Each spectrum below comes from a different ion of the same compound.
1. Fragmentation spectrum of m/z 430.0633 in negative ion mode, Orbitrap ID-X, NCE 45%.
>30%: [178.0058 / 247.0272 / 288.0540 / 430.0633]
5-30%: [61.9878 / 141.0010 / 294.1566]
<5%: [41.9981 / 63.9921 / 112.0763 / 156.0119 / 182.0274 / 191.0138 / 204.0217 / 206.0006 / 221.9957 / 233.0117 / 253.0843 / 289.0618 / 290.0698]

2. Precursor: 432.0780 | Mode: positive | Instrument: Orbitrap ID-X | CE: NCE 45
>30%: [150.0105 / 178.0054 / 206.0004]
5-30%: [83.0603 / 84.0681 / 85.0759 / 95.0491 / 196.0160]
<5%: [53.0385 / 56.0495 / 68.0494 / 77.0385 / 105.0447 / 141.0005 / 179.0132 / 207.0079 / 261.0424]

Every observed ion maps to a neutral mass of 431.0706 from 430.0633 as [M-H]-, 431.0707 from 432.0780 as [M+H]+.
- State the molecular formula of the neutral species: C20H18ClN3O4S
- Assign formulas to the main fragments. from the [M-H]- precursor, 288.0540 C14H11ClN3O2-, 247.0272 C12H8ClN2O2-, 233.0117 C11H6ClN2O2-, 182.0274 C8H8NO2S-, 141.0010 C6H5O2S-
- Structure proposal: C1CN(S(=O)(=O)c2ccccc2)CCN1C(=O)c1cc(=O)[nH]c2ccc(Cl)cc12
